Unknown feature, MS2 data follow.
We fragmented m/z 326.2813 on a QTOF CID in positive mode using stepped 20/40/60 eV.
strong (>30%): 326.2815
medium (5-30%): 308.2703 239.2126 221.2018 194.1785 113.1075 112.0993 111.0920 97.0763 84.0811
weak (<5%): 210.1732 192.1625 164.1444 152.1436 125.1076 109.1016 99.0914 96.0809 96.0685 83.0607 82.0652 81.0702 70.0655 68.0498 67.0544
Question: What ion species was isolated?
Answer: [M+H]+
Question: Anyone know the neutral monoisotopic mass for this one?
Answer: 325.2729
Question: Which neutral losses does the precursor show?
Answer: H2O (water) to 308.2703
Question: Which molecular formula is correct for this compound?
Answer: C18H35N3O2
Question: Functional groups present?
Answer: amide; alcohol; tertiary amine; piperazine
Question: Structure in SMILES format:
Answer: CC1CCC(O)(CN2CCN(C(C)C(=O)NC(C)C)CC2)CC1
